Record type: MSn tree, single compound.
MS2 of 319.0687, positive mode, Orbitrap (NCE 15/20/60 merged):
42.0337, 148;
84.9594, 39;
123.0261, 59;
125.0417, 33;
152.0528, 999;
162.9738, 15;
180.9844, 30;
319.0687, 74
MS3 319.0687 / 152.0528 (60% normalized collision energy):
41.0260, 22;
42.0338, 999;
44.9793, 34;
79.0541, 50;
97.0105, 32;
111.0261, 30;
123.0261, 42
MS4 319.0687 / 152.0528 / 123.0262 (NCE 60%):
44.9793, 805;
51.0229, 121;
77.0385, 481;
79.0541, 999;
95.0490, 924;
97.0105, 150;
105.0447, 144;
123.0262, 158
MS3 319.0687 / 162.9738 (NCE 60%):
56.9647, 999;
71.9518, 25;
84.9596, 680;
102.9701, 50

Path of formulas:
C14H15N4OS2+, minus C6H5N3OS gives C8H10NS+, minus CH3N gives C7H7S+
adduct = [M+H]+
formula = C14H14N4OS2
smiles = Cc1cc(=O)n2nc(CN3CCc4sccc4C3)sc2n1
